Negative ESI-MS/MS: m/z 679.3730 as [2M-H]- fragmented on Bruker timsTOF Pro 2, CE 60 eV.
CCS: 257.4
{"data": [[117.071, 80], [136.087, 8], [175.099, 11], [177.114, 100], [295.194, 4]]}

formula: C19H24N4O2
fragments: 177.114 C9H13N4-; 175.099 C9H11N4-; 117.071 C9H9-
smiles: O=C(O)C1(c2ccccc2)CCN(Cc2nnc3n2CCCCC3)C1
name: 3-phenyl-1-({5H,6H,7H,8H,9H-[1,2,4]triazolo[4,3-a]azepin-3-yl}methyl)pyrrolidine-3-carboxylic acid
